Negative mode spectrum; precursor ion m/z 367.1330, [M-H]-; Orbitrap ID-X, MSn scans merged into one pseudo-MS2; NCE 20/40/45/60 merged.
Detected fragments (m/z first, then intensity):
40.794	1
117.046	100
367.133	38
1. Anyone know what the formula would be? C20H21ClN4O
2. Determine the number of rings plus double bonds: 12
3. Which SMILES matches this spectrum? Cc1ccc(Cl)cc1N1CCC(CNC(=O)c2c[nH]c3ncccc23)C1
